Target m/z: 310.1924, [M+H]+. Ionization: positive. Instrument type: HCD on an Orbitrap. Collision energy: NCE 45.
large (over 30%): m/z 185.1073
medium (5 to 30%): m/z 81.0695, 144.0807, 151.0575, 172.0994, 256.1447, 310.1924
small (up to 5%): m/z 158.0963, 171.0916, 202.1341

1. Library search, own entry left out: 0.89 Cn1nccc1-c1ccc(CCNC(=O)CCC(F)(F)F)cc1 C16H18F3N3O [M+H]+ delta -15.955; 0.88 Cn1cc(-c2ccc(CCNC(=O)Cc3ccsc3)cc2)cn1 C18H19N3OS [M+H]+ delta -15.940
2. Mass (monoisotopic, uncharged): 309.1841
3. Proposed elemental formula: C19H23N3O
4. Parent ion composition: C19H24N3O+
5. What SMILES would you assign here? Cn1nccc1-c1ccc(CCNC(=O)C2CC=CCC2)cc1
